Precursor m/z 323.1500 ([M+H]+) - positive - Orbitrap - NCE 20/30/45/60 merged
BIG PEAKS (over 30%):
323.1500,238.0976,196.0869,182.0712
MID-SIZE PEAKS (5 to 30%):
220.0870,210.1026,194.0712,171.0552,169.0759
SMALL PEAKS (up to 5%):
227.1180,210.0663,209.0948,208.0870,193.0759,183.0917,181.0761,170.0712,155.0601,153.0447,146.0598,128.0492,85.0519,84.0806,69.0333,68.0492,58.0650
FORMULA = C18H18N4O2
SMILES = N#Cc1cc2ccccc2nc1N1CCOC(C(=O)NC2CC2)C1
